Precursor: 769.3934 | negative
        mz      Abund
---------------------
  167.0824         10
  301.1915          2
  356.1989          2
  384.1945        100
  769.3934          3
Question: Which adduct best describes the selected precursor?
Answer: [2M-H]-
Question: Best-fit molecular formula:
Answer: C21H27N3O4
Question: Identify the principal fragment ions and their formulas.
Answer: 384.1945 C21H26N3O4-; 167.0824 C8H11N2O2-
Question: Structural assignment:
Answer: O=C(C(c1ccccc1)N1CCC(O)CC1)N1CCC(c2cc(O)no2)CC1
Question: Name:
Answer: 1-[4-(3-hydroxy-1,2-oxazol-5-yl)piperidin-1-yl]-2-(4-hydroxypiperidin-1-yl)-2-phenylethan-1-one
Question: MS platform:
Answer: Bruker timsTOF Pro 2
Question: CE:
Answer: stepped 20/40/60 eV
Question: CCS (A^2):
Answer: 278.7
